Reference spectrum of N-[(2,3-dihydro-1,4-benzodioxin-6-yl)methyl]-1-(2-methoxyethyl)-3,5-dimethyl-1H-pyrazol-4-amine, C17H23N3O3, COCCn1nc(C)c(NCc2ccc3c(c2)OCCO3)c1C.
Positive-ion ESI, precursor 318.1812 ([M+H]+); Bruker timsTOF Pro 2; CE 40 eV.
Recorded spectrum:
77.039 (3, C6H5+), 93.071 (2, C7H9+), 105.034 (2, C7H5O+), 121.066 (6, C8H9O+), 123.045 (6, C7H7O2+), 131.050 (2, C9H7O+), 149.061 (100, C9H9O2+)
Collision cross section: 176.0
